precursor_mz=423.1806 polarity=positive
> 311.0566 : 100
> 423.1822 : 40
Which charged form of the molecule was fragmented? [M+H]+
Composition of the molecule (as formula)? C25H26O6
So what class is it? Flavones
Structure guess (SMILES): CC(C)=CCc1c(-c2ccc(O)cc2O)oc2c(CC=C(C)C)c(O)cc(O)c2c1=O
Name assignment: Mulberrin
From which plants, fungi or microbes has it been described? Morus alba, Artocarpus heterophyllus, Morus mongolica and 7 more
MS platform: Orbitrap ID-X
Energy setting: 20% (normalized)
